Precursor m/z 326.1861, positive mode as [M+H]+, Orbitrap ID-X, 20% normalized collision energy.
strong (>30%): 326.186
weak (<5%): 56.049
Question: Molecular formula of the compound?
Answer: C19H23N3O2
Question: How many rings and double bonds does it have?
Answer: 10
Question: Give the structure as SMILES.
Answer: O=C(C1CCOCC1)N1CC(n2c(C3CC3)nc3ccccc32)C1
